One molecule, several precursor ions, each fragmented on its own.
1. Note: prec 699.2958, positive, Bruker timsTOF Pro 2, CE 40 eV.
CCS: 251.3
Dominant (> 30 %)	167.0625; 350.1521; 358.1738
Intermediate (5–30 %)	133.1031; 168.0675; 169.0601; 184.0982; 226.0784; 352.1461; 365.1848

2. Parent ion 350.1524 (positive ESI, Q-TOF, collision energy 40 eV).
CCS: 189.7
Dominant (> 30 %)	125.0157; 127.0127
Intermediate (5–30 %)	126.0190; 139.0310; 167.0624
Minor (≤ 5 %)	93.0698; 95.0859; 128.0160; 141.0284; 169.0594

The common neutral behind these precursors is 349.1443 from 699.2958 as [2M+H]+, 349.1451 from 350.1524 as [M+H]+.
{"formula": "C19H24ClNO3", "fragments": "from the [M+H]+ precursor, 167.0624 C10H12Cl+, 125.0157 C7H6Cl+, 95.0859 C7H11+", "smiles": "CC(C)C(NC(=O)C1CC2(CC(C(=O)O)C2)C1)c1ccc(Cl)cc1"}
